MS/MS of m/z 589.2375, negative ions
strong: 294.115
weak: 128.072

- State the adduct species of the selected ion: [2M-H]-
- So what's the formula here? C15H18FNO4
- Connectivity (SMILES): COc1ccc(CC(=O)NC2(C(=O)O)CCCC2)cc1F
- Instrument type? Bruker timsTOF Pro 2
- Energy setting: 20 eV
- Collision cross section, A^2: 233.2
